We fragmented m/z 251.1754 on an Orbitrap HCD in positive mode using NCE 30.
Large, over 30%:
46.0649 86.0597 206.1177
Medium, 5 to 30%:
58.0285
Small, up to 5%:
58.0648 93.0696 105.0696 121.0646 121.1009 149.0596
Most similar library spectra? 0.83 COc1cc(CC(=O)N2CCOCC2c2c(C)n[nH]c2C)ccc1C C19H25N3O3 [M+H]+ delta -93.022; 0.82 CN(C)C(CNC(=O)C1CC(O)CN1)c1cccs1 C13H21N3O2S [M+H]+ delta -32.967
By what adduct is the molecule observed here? [M+H]+
Elemental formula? C14H22N2O2
Which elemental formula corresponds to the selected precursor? C14H23N2O2+
Which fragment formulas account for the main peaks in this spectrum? 206.1177 C12H16NO2+; 86.0597 C4H8NO+; 58.0648 C3H8N+; 58.0285 C2H4NO+; 46.0649 C2H8N+
How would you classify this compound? Benzenoids > Benzene and substituted derivatives > Phenoxy compounds
Write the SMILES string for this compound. CCN(C)C(=O)Oc1cccc(C(C)N(C)C)c1
Which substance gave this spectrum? rivastigmine
